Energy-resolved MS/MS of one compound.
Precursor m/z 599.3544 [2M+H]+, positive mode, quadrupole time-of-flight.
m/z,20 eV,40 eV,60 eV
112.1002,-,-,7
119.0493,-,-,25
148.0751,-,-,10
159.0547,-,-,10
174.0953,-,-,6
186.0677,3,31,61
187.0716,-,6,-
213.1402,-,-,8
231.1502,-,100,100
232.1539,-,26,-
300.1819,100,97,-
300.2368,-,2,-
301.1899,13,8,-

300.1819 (C16H22N5O+) is most intense at low collision energy but is overtaken by 231.1502 (C14H19N2O+) at high collision energy.
formula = C16H21N5O
smiles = CC1CN(C(=O)c2ccccc2Cn2cncn2)CC(C)N1
